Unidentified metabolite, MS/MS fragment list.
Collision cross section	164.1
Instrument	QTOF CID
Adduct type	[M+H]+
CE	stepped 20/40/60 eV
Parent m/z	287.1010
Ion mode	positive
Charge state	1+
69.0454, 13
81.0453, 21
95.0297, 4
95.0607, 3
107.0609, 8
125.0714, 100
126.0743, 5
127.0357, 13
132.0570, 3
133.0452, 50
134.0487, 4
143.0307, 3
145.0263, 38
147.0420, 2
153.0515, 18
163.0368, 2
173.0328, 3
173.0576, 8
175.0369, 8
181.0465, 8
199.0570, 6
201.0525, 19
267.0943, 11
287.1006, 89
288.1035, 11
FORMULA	C13H13F3N2O2
GROUPS	alcohol, benzene ring, pyrazole, trifluoromethyl
SMILES	OC(COc1cccc(C(F)(F)F)c1)Cn1cccn1
